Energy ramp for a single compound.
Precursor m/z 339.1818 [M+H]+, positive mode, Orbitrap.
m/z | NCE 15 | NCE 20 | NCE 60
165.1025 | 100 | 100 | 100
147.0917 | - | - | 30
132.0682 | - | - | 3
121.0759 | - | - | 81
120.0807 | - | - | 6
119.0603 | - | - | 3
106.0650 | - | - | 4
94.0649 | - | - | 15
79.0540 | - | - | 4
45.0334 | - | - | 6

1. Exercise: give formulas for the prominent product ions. 165.1025 C9H13N2O+, 147.0917 C9H11N2+, 121.0759 C7H9N2+
2. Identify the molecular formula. C19H22N4O2
3. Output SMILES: Cc1ccc2[nH]c(C(=O)NC3CCCc4c3cnn4CCO)cc2c1
